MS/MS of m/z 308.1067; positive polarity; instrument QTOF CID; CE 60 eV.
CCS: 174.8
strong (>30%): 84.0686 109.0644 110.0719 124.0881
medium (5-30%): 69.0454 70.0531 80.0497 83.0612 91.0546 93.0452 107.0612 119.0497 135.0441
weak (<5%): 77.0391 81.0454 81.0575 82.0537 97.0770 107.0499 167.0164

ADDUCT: [M+H]+
FORMULA: C14H17N3O3S
SMILES: CCc1nn(C)cc1NS(=O)(=O)c1ccc2c(c1)CCO2
